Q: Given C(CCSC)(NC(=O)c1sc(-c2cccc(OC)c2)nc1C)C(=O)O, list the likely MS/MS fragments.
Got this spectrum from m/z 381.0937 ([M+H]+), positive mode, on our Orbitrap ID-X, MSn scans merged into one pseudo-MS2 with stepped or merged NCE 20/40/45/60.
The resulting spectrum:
large: 108.003 134.060 151.021
medium: 44.979 [CHS+] 68.979 [C3HS+] 70.995 [C3H3S+] 77.038 [C6H5+] 91.042 92.026 [C6H4O+] 119.037 121.011 135.998 163.045 [C9H9NS+] 191.040 [C10H9NOS+] 204.048 [C11H10NOS+] 206.063 [C11H12NOS+] 232.043 [C12H10NO2S+] 287.085 [C15H15N2O2S+] 381.094 [C17H21N2O4S2+]
small: 163.021
